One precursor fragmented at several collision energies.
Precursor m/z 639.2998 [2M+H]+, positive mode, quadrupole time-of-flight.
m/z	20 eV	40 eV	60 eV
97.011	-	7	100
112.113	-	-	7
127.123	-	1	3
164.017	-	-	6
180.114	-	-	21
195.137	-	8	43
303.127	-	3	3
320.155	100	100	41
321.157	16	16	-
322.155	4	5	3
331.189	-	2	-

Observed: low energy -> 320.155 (C15H22N5OS+) base peak; high energy -> 97.011 (C5H5S+) base peak.
Q: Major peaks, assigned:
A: 320.155 C15H22N5OS+, 97.011 C5H5S+
Q: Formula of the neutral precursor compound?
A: C15H21N5OS
Q: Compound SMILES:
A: CC(N)C1CCCN(C(=O)c2cn(Cc3cccs3)nn2)C1
